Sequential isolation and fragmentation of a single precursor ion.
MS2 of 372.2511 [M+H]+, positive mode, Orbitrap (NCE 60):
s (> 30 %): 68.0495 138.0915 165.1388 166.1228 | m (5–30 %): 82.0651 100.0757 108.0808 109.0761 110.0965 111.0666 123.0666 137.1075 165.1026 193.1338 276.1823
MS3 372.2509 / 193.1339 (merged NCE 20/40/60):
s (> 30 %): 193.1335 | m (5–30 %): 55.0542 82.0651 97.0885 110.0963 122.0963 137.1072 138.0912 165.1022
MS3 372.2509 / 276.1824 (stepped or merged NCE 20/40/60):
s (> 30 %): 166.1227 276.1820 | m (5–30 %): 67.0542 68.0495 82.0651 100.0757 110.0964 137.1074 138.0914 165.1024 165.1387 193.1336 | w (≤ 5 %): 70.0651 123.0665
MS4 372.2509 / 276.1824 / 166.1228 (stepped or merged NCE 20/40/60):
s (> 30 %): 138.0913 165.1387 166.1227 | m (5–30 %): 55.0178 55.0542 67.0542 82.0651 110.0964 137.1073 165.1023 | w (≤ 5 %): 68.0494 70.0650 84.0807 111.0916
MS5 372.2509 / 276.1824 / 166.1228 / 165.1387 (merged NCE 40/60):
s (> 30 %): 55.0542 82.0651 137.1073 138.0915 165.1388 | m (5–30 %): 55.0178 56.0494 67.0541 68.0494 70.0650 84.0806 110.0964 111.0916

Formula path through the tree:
C19H30N7O+, minus C5H8N2 gives C14H22N5O+, minus C4H6N4 gives C10H16NO+
Formula	C19H29N7O
Smiles	N1(c2nnc(Cn3nc(C)cc3C)n2C)CCC(N2CCCCC2=O)CC1
